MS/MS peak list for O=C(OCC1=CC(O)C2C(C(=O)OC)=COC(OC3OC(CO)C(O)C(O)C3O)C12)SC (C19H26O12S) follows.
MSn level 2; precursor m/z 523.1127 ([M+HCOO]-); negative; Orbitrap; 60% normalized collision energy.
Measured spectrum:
big peaks: 44.9976 [CHO2-] | mid-size peaks: 59.0132 [C2H3O2-], 71.0132 [C3H3O2-], 89.0237 [C3H5O3-], 101.0238 [C4H5O3-], 147.0443 [C9H7O2-] | small peaks: 46.9955 [CH3S-], 68.9976 [C3HO2-], 85.0288 [C4H5O2-], 113.0238 [C5H5O3-], 119.0496 [C8H7O-], 121.0288 [C7H5O2-], 137.0602 [C8H9O2-], 139.0395 [C7H7O3-], 145.0286 [C9H5O2-], 161.0235 [C9H5O3-], 163.0392 [C9H7O3-], 177.0550 [C10H9O3-], 191.0339 [C10H7O4-], 205.0499 [C11H9O4-]
